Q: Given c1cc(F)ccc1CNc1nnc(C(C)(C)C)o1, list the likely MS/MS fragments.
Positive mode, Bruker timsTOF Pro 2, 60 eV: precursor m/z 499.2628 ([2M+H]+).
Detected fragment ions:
small peaks [below 5%] at m/z 89.038 [C7H5+].
mid-size peaks [5-30%] at m/z 83.029.
big peaks [above 30% of base peak] at m/z 109.045 [C7H6F+].
CCS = 224.9
